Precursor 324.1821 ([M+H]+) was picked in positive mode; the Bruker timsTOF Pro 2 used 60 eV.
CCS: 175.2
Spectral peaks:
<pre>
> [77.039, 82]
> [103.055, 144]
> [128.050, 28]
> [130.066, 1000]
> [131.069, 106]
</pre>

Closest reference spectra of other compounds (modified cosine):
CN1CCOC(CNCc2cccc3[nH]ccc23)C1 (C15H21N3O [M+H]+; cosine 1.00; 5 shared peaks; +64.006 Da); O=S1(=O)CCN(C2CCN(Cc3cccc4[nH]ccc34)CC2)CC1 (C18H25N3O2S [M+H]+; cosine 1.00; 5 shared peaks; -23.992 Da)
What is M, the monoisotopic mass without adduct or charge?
323.1746
From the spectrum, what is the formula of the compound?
C18H21N5O
Functional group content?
amide; secondary amine; benzene ring; indole; pyrazole
Translate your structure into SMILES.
NC(=O)c1cnn2c1CC(CNCc1cccc3[nH]ccc13)CC2
